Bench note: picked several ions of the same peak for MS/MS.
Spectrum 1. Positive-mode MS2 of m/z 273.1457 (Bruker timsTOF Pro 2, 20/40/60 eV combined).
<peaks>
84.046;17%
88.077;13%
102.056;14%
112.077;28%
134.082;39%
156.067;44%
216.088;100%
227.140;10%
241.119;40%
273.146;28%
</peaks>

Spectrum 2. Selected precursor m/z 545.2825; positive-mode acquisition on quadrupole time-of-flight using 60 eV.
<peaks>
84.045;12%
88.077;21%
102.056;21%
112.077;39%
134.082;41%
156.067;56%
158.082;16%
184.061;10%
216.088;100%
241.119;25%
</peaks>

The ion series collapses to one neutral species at 272.1384 from 273.1457 as [M+H]+, 272.1376 from 545.2825 as [2M+H]+.
Question: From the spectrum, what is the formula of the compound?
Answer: C12H20N2O5
Question: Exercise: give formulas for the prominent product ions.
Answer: from the [M+H]+ precursor, 241.119 C11H17N2O4+, 216.088 C9H14NO5+, 156.067 C7H10NO3+, 134.082 C5H12NO3+, 112.077 C6H10NO+
Question: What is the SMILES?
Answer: CCN1CC(C(=O)N(CCOC)CC(=O)O)CC1=O
